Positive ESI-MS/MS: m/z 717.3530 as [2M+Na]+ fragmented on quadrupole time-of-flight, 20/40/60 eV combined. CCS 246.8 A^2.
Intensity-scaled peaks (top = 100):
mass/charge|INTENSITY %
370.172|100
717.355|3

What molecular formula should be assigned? C16H24F3N3O2
